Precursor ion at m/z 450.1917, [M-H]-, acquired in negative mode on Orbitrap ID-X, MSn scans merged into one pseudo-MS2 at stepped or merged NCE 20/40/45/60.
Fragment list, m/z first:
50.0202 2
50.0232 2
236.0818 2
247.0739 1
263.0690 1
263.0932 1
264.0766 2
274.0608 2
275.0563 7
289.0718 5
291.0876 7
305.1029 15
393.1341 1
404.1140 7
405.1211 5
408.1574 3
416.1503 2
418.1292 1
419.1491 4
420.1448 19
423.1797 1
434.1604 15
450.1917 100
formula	C27H25N5O2
smiles	COc1ccc2c(Nc3cc(NC(=O)c4cccc(C(C)(C)C#N)c4)ccc3C)ncnc2c1
